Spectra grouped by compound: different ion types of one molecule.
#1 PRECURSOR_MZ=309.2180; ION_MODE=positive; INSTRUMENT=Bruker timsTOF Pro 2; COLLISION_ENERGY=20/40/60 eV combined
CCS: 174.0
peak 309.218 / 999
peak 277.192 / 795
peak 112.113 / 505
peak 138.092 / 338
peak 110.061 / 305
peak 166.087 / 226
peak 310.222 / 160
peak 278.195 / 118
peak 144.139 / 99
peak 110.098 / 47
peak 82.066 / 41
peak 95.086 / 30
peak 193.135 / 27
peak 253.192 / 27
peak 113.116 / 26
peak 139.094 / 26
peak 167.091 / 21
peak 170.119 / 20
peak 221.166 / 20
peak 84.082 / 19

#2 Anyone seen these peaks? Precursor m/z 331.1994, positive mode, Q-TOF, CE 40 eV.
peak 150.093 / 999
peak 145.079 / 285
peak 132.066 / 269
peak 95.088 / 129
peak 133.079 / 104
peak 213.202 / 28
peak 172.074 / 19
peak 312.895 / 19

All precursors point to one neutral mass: 308.2107 from 309.2180 as [M+H]+; 308.2102 from 331.1994 as [M+Na]+.
Formula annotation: C17H28N2O3
Annotated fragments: from the [M+H]+ precursor, 277.192 C16H25N2O2+; 166.087 C9H12NO2+; 138.092 C8H12NO+; 112.113 C7H14N+; 110.061 C6H8NO+
Can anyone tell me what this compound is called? 2-(3,5-diethyl-1,2-oxazol-4-yl)-1-[3-(methoxymethyl)azepan-1-yl]ethan-1-one
Inferred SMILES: CCc1noc(CC)c1CC(=O)N1CCCCC(COC)C1
